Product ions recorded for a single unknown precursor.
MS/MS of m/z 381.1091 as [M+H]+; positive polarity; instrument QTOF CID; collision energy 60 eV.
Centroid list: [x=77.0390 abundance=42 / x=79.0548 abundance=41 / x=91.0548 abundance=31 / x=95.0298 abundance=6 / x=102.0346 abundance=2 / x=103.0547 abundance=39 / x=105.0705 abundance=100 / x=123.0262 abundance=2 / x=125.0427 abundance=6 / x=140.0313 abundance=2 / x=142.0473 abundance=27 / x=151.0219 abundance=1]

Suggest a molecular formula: C18H18F2N2O3S. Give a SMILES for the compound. Cc1ccc(S(=O)(=O)NC2CCN(c3c(F)cccc3F)C2=O)c(C)c1.
